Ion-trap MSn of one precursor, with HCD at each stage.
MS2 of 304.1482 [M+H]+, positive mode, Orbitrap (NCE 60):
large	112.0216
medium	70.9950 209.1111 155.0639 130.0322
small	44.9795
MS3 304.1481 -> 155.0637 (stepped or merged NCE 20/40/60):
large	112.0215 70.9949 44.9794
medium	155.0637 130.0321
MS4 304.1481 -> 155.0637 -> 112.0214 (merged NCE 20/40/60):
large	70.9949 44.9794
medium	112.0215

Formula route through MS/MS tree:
C16H22N3OS+ -(C9H11NO)-> C7H11N2S+ -(C2H5N)-> C5H6NS+
formula	C16H21N3OS
smiles	Cc1nc(CN2CCCC(COc3ccncc3)C2)cs1
